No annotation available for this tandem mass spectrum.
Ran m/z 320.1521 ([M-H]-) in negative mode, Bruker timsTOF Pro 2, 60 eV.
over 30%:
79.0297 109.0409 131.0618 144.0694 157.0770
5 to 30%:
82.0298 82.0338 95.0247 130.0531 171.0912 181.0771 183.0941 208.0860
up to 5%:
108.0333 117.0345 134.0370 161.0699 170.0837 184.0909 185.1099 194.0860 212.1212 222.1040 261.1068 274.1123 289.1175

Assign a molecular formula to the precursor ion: C18H18N5O-
Which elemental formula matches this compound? C18H19N5O
Functional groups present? amide, benzene ring, piperidine, imidazole, pyrimidine
SMILES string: Cc1ccc2[nH]c(C3CCCN(C(=O)c4cncnc4)C3)nc2c1
Name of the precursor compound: 5-methyl-2-[1-(pyrimidine-5-carbonyl)piperidin-3-yl]-1H-1,3-benzodiazole
